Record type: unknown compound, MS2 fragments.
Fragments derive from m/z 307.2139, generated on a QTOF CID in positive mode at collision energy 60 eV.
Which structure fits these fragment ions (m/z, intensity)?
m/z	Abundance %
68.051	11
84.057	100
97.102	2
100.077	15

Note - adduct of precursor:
[M+H]+
Formula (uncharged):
C16H26N4O2
Suggested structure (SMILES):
COC1CC(c2nncn2C)N(C(=O)C2CCCCCC2)C1
